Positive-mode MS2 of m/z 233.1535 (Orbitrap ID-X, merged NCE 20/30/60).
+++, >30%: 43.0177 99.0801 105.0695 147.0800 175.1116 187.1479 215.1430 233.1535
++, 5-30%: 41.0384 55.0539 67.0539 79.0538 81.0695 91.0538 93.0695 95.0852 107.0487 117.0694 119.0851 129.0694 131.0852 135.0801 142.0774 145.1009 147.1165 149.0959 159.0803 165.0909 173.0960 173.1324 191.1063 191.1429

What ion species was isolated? [M+H-H2O]+. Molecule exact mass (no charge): 250.1569. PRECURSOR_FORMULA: C15H21O2+. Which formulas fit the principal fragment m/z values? 215.1430 C15H19O+, 175.1116 C12H15O+, 147.0800 C10H11O+, 99.0801 C6H11O+, 43.0177 C2H3O+. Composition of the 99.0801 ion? C6H11O+. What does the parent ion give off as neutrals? H2O (water) to 215.1430. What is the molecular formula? C15H22O3. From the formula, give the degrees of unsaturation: 5. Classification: Lipids and lipid-like molecules > Prenol lipids. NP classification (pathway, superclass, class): Terpenoids; Sesquiterpenoids. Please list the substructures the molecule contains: ketone; alcohol. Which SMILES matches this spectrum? CC1=CC(=O)C(=C(C)C)CC2(O)C1CCC2(C)O. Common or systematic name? Procurcumadiol.
